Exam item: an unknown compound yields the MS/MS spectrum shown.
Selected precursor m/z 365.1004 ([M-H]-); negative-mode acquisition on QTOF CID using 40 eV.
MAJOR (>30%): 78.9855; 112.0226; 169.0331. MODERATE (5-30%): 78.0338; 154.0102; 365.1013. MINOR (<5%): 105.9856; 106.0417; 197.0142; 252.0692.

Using [M-H]-, the arithmetic 365.1004 + 1.0073 gives 366.1077 Da for M.
A 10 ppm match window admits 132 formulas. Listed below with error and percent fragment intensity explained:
C15H22ClF2N2O2P +0.3 ppm, 97%
C17H22N2O3S2 +1.3 ppm, 100%
C14H23FN2O4S2 -1.8 ppm, 97%
C13H18F3N4O3P +2.2 ppm, 97%
C12H17F3N6O2S -2.5 ppm, 98%
The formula C17H22N2O3S2 best accounts for the observed fragments, at +1.3 ppm and RDBE 8.
Annotated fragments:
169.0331 C8H9O2S-, loss of C9H12N2OS
154.0102 C7H6O2S-, loss of C10H15N2OS
112.0226 C5H6NS-, loss of C12H15NO3S
78.9855 CH3O2S-, loss of C16H18N2OS
Each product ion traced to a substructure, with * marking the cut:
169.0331 *c1cc(S(C)(=O)=O)ccc1C
112.0226 *c1nc(C)c(C)s1
78.9855 *S(C)(=O)=O
The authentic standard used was N-[2-(4,5-dimethyl-1,3-thiazol-2-yl)propan-2-yl]-5-methanesulfonyl-2-methylbenzamide, C17H22N2O3S2, SMILES S(C)(=O)(=O)c1ccc(C)c(C(=O)NC(C)(C)c2nc(C)c(C)s2)c1.
